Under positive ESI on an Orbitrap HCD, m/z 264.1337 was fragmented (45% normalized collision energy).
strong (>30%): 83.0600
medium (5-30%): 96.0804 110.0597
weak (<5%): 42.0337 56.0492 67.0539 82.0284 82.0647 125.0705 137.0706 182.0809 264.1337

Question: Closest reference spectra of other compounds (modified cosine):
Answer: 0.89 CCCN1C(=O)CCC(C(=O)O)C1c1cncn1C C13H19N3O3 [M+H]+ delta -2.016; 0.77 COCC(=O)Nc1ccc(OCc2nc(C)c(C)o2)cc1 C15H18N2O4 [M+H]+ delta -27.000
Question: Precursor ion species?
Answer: [M+H]+
Question: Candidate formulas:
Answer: C8H18ClN7O (+1.1 ppm), C11H19F2N3S (-1.3 ppm), C13H17N3O3 (-2.2 ppm), C8H17F4N3O2 (+2.8 ppm), C13H20ClF2N (+4.5 ppm); 6 CHNOPSFCl formulas within 5 ppm
Question: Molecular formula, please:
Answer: C13H17N3O3
Question: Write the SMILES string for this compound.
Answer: Cn1cncc1C1C(C(=O)O)CCC(=O)N1C1CC1
